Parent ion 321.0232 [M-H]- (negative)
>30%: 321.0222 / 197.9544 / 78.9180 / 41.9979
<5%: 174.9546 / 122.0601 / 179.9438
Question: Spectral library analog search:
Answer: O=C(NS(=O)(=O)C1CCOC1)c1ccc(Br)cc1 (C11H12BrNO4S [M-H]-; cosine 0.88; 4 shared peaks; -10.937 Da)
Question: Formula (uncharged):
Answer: C14H15BrN2O2
Question: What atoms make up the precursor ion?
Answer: C14H14BrN2O2-
Question: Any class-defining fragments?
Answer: 78.9180 = bromide; 41.9979 = cyanate
Question: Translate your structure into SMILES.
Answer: c1cc(Br)ccc1C(=O)NC1CC(=O)N(C2CC2)C1
Question: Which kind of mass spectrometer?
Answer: Orbitrap ID-X
Question: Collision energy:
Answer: NCE 20/30/60 merged
